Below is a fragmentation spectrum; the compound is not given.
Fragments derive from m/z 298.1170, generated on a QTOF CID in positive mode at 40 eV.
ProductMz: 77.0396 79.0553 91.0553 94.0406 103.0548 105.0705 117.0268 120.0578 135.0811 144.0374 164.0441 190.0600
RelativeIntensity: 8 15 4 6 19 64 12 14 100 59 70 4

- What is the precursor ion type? [M+H]+
- What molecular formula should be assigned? C14H14F3N3O
- SMILES: COc1cccc(C(C)Nc2nccc(C(F)(F)F)n2)c1
- Identified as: N-[1-(3-methoxyphenyl)ethyl]-4-(trifluoromethyl)pyrimidin-2-amine
